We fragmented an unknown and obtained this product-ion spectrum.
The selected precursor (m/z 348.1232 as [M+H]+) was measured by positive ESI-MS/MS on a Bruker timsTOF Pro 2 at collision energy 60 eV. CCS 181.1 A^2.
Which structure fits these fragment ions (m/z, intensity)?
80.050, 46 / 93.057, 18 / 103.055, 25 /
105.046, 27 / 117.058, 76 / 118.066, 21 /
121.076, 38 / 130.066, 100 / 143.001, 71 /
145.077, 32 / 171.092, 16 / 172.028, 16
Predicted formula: C16H18ClN5O2
Annotation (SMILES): COc1ncc(Cl)c(NCC2CC(=O)N(C)C2c2ccncc2)n1
What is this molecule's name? (4S,5R)-4-{[(5-chloro-2-methoxypyrimidin-4-yl)amino]methyl}-1-methyl-5-(pyridin-4-yl)pyrrolidin-2-one
